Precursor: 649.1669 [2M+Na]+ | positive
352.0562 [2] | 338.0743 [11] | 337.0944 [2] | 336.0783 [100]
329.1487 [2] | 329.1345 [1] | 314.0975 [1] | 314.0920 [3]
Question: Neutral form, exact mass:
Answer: 313.0881
Question: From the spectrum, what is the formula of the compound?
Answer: C15H17ClFNO3
Question: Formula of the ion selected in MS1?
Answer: C30H34Cl2F2N2NaO6+
Question: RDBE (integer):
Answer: 7
Question: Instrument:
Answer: Bruker timsTOF Pro 2
Question: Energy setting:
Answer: 20 eV
Question: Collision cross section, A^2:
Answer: 236.1
